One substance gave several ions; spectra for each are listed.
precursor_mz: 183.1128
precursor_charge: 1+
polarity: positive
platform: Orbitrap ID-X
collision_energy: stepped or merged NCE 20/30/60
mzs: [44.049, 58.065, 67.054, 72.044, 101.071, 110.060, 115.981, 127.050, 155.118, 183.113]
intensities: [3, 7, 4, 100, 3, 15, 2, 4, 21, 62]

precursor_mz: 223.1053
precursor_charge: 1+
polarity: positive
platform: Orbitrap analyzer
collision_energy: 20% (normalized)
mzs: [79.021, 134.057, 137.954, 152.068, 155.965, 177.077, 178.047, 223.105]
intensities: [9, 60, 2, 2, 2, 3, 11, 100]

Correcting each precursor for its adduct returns 200.1161 from 183.1128 as [M+H-H2O]+, 200.1161 from 223.1053 as [M+Na]+.
Which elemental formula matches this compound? C9H16N2O3. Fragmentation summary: from the [M+Na]+ precursor, 178.047 C7H9NNaO3+; 177.077 C8H12NNaO2+; 134.057 C6H9NNaO+. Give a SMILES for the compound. CN(C)C(=O)N1CCCC(C(=O)O)C1.
